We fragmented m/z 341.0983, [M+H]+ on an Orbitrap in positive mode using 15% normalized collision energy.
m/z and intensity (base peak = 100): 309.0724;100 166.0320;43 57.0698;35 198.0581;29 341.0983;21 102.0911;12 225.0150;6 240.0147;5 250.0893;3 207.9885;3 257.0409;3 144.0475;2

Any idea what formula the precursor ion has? C15H21N2O3S2+
Top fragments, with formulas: 309.0724 C14H17N2O2S2+, 166.0320 C8H8NOS+, 57.0698 C4H9+
Neutral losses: CH4O (methanol) to 309.0724
Which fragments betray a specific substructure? 57.0698 = butyl cation
Anyone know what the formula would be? C15H20N2O3S2
RDB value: 7
Functional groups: ester, amide, methoxy, aniline nitrogen, thiophene
Assigned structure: COC(=O)c1c(NC(=S)NC(=O)C(C)(C)C)sc2c1CCC2
